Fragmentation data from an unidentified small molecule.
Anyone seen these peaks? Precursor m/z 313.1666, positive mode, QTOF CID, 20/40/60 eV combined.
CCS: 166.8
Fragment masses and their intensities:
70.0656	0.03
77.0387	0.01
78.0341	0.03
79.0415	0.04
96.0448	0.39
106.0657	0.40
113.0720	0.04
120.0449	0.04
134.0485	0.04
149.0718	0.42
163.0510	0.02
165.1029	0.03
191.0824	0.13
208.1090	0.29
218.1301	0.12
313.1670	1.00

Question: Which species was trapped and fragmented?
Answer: [M+H]+
Question: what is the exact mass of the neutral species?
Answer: 312.1586
Question: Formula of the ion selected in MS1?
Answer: C17H21N4O2+
Question: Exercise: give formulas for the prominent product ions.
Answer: 208.1090 C10H14N3O2+, 191.0824 C10H11N2O2+, 149.0718 C8H9N2O+, 106.0657 C7H8N+, 96.0448 C5H6NO+
Question: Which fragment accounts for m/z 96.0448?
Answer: C5H6NO+
Question: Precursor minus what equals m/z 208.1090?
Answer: C7H7N
Question: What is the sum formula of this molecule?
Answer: C17H20N4O2
Question: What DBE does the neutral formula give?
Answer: 10
Question: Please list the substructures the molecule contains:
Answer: urea; pyridine; pyrrolidine
Question: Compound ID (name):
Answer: N-[1-(pyridin-3-yl)ethyl]-3-(pyridin-3-yloxy)pyrrolidine-1-carboxamide
Question: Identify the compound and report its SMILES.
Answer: C1(Oc2cccnc2)CCN(C(=O)NC(C)c2cccnc2)C1
